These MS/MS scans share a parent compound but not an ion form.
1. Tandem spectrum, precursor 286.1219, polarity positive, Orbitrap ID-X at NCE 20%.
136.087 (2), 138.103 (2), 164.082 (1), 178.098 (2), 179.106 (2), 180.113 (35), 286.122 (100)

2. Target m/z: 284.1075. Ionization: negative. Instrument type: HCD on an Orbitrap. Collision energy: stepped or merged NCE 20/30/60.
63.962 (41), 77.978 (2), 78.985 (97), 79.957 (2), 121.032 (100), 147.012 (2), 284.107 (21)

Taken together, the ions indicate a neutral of 285.1146 from 286.1219 as [M+H]+; 285.1148 from 284.1075 as [M-H]-.
- Formula: C12H19N3O3S
- For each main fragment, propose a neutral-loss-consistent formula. from the [M+H]+ precursor, 180.113 C9H14N3O+
- 2D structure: CC(C)S(=O)(=O)CC(=O)Nc1c2c(nn1C)CCC2
